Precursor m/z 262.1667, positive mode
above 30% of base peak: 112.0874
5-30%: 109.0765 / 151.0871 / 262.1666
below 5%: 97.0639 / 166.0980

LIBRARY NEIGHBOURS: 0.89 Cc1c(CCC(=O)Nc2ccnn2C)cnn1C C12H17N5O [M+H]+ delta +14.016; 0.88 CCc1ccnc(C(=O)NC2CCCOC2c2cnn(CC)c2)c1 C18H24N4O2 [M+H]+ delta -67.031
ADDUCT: [M+H]+
CANDIDATE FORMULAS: C13H19N5O (+1.8 ppm), C10H20FN5O2 (-2.6 ppm), C13H27NS2 (+3.6 ppm); 7 CHNOPSFCl formulas within 10 ppm
FORMULA: C13H19N5O
SMILES: Cc1c(CCC(=O)N(C)c2ccn(C)n2)cnn1C
NAME: 3-(1,5-dimethyl-1H-pyrazol-4-yl)-N-methyl-N-(1-methyl-1H-pyrazol-3-yl)propanamide
INSTRUMENT: Bruker timsTOF Pro 2
COLLISION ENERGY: 20 eV
CCS: 164.0
